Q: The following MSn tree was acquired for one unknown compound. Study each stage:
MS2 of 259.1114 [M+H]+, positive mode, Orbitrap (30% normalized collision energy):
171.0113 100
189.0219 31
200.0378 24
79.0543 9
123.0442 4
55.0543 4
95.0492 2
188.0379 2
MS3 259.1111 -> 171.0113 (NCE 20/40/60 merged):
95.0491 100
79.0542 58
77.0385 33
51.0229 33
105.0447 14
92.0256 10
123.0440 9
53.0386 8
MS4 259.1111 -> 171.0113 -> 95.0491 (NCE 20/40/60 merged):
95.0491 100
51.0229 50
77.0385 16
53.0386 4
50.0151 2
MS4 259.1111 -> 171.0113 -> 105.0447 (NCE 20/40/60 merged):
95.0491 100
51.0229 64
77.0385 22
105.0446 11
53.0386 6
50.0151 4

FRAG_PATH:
C11H19N2O3S+ -(C4H12N2)-> C7H7O3S+ -(CO2S)-> C6H7O+
- Formula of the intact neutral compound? C11H18N2O3S
- Give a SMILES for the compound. COc1ccccc1S(=O)(=O)NCCC(C)N
